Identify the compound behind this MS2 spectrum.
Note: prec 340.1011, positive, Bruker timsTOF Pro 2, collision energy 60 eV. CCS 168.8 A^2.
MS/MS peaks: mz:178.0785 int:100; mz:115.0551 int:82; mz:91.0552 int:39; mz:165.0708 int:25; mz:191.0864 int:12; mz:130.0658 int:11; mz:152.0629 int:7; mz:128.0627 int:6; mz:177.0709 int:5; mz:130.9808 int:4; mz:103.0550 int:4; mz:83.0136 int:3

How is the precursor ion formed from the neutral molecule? [M+H]+
Molecular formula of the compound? C19H17NO3S
Structure, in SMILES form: O=S(=O)(c1ccco1)N1Cc2ccccc2C(c2ccccc2)C1
What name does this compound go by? 2-(furan-2-sulfonyl)-4-phenyl-1,2,3,4-tetrahydroisoquinoline
